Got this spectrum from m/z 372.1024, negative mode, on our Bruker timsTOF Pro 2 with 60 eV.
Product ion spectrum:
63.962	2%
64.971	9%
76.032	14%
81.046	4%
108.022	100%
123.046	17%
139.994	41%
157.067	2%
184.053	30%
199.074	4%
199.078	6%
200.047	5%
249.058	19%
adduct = [M-H]-
formula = C18H19N3O4S
groups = methoxy; sulfonamide; benzene ring; pyrazole
smiles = c1(Oc2ccc(OC)cc2)ccc(S(=O)(=O)NCc2ccnn2C)cc1
